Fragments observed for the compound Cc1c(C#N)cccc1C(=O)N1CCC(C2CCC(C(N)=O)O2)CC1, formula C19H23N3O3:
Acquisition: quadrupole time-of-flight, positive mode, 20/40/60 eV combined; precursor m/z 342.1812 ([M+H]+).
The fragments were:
dominant, over 30% | 116.0504, 144.0452, 342.1814
intermediate, 5 to 30% | 89.0391, 181.1341, 297.1591
minor, up to 5% | 91.0547, 119.0864, 164.1080
CCS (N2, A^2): 179.5
